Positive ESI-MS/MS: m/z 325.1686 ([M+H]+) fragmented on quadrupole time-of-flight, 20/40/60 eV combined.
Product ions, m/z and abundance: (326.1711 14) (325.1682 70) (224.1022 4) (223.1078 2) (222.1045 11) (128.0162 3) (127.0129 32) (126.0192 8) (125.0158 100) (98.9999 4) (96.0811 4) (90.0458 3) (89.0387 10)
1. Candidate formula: C17H25ClN2O2
2. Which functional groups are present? amide, tertiary amine, benzene ring, piperidine, aryl chloride
3. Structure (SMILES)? CCOCC(=O)NCC1CCN(Cc2ccccc2Cl)CC1
